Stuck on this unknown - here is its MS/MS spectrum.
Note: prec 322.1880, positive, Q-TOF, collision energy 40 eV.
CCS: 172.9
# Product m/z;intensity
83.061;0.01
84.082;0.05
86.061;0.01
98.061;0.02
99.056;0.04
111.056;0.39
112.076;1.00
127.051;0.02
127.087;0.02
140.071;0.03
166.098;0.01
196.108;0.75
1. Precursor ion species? [M+H]+
2. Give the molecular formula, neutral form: C15H23N5O3
3. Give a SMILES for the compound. Cc1nnc(C2CN(Cc3nc(C(C)(C)C)no3)CC(C)O2)o1
